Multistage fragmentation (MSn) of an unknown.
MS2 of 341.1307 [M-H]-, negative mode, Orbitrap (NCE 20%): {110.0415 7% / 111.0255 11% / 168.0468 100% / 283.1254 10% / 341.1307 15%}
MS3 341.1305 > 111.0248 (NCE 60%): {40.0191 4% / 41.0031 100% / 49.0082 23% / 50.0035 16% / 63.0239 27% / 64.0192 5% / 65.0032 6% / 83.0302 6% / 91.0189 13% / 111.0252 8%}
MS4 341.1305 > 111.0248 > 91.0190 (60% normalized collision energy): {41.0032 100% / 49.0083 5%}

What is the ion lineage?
C19H18FN2O3- -(C13H14N2O2)-> C6H4FO- -(FH)-> C6H3O-
Elemental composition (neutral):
C19H19FN2O3
Tentative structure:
O=C(COc1ccc(F)cc1)NC1CCC(=O)NC1c1ccccc1
State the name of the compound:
rac-2-(4-fluorophenoxy)-N-[(2R,3S)-6-oxo-2-phenylpiperidin-3-yl]acetamide
